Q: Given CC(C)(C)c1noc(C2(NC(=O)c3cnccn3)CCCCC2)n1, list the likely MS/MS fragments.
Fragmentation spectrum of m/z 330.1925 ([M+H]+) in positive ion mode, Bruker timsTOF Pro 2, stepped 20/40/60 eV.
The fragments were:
[79.030 20] (C4H3N2+); [79.054 5] (C6H7+); [81.071 21] (C6H9+); [107.025 14] (C5H3N2O+); [109.065 4] (C7H9O+); [124.053 23] (C5H6N3O+); [151.087 2] (C8H11N2O+); [176.119 5] (C10H14N3+); [186.104 11] (C11H12N3+); [204.114 90] (C11H14N3O+); [207.150 100] (C12H19N2O+); [330.193 59] (C17H24N5O2+)
